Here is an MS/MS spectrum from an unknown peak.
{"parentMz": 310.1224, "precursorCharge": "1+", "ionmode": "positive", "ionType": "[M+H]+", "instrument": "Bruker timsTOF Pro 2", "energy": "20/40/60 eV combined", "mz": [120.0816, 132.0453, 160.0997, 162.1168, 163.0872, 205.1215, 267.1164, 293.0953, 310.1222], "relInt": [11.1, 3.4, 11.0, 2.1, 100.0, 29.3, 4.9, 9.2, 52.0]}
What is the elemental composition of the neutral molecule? C14H19N3O3S
Proposed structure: c1(N2CCN(S(=O)(=O)C3CC3)CC2)ccc(C(N)=O)cc1
